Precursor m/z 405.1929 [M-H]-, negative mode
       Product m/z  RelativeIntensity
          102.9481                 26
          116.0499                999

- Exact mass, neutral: 406.2005
- Based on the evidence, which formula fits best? C23H26N4O3
- Determine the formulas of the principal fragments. 116.0499 C8H6N-
- Proposed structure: C(C)OC(=O)C1=C(C)NC2=C(C(=O)CC(C)(C)C2)C1c1cn(-c2ccccc2)nn1
- Instrument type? Orbitrap ID-X
- Collision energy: NCE 60
